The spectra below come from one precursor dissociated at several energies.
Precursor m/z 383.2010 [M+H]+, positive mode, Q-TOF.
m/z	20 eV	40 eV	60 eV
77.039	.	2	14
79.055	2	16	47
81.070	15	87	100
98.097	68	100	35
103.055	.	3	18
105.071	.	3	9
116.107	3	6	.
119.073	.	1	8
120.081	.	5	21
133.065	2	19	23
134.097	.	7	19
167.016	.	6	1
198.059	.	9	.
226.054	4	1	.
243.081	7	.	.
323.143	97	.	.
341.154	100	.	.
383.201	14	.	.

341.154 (C16H25N2O4S+) rules the low-energy spectrum, and 81.070 (C6H9+) rules the high-energy one.
Fragments	341.154 C16H25N2O4S+, 323.143 C16H23N2O3S+, 134.097 C9H12N+, 133.065 C9H9O+, 120.081 C8H10N+, 103.055 C8H7+, 98.097 C6H12N+, 81.070 C6H9+
Formula	C19H30N2O4S
Smiles	CNS(=O)(=O)c1ccc(CCC(=O)NC2CC(OC(C)C)C2(C)C)cc1
